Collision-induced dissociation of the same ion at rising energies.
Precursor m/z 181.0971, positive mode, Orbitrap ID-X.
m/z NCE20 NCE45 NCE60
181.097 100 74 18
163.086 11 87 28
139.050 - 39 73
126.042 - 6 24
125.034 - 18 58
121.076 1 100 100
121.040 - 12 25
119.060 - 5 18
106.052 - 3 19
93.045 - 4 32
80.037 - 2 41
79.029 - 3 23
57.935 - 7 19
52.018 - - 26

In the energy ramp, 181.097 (C9H13N2O2+) starts as the base peak and 121.076 (C7H9N2+) ends as it.
ADDUCT: [M+H]+
FRAGMENTS: 163.086 C9H11N2O+, 139.050 C6H7N2O2+, 126.042 C5H6N2O2+, 125.034 C5H5N2O2+, 121.076 C7H9N2+, 121.040 C6H5N2O+, 119.060 C7H7N2+, 106.052 C6H6N2+
FORMULA: C9H12N2O2
SMILES: CC1CCCc2ncc(C(=O)O)n21
